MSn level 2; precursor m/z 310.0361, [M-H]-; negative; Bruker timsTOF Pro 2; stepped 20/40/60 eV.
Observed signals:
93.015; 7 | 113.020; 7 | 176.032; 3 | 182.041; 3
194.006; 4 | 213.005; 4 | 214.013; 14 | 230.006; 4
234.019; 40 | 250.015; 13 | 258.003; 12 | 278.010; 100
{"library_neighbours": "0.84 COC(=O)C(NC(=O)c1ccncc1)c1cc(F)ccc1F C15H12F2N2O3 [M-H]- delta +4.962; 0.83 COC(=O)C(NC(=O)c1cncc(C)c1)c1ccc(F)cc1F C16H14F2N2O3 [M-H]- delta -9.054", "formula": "C14H11F2NO3S", "fragments": "278.010 C13H6F2NO2S-; 234.019 C12H6F2NS-; 214.013 C12H5FNS-", "neutral_losses": "CH4O (methanol) to 278.010", "groups": "ester, amide, methoxy, benzene ring, thiophene, aryl fluoride", "smiles": "COC(=O)C(NC(=O)c1ccsc1)c1cc(F)ccc1F"}
